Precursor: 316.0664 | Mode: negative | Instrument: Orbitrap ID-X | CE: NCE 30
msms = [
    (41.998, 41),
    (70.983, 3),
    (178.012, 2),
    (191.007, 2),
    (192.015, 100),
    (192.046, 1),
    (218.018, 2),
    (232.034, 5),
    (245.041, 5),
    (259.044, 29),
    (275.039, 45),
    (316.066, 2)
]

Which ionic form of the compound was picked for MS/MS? [M-H]-. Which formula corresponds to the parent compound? C14H12FN5OS. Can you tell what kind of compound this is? Azoles / Thiazoles. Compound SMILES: CC(=NNc1nc(-c2ccc(F)cc2)cs1)c1nonc1C.
